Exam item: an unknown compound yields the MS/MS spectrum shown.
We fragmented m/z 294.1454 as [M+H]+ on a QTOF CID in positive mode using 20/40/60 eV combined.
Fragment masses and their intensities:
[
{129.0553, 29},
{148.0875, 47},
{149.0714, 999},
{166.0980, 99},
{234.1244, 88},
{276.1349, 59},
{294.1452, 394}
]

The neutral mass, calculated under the [M+H]+ assumption, is 294.1454 - 1.0073 = 293.1381 Da.
Formula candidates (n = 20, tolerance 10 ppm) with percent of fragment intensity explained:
C14H19N3O4 +1.9 ppm, 100%
C12H24NO5P -3.7 ppm, 100%
C13H24ClNO4 -4.3 ppm, 100%
Rather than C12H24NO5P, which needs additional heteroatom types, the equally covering C14H19N3O4 is selected (+1.9 ppm, RDBE 7).
The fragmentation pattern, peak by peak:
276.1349 C14H18N3O3+, loss of water (H2O)
234.1244 C12H16N3O2+, loss of acetic acid (C2H4O2)
166.0980 C8H12N3O+, loss of C6H8O3
149.0714 C8H9N2O+, loss of C6H11NO3
148.0875 C8H10N3+, loss of C6H10O4
Give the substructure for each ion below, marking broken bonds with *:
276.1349 *C(=O)CC1(NC(=O)c2cc(C3CC3)n(C)n2)CCOC1
234.1244 *C1(NC(=O)c2cc(C3CC3)n(C)n2)CCOC1
166.0980 *NC(=O)c1cc(C2CC2)n(C)n1
149.0714 *C(=O)c1cc(C2CC2)n(C)n1
Final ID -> Cn1nc(C(=O)NC2(CC(=O)O)CCOC2)cc1C1CC1 | C14H19N3O4
